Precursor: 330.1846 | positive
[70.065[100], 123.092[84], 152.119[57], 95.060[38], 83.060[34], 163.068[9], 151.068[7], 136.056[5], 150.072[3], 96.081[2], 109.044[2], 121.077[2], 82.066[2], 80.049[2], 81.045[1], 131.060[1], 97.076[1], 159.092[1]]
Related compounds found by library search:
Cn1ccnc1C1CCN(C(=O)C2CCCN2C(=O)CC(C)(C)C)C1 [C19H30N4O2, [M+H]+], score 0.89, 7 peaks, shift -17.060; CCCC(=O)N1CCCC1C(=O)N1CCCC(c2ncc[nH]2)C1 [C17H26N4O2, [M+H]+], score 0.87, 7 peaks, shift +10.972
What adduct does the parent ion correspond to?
[M+H]+
Neutral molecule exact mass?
329.1764
Formula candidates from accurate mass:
C13H29F2N3S2 (+0.7 ppm), C16H20FN7 (+2.7 ppm), C12H28FN3O4S (-3.4 ppm); 33 CHNOPSFCl formulas within 10 ppm
Formula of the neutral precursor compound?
C16H20FN7
Predicted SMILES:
Cc1ccc(F)c(-n2nnnc2CNC(C)Cn2cc(C)cn2)c1
Which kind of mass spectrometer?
Bruker timsTOF Pro 2
Which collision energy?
40 eV
CCS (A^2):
178.6
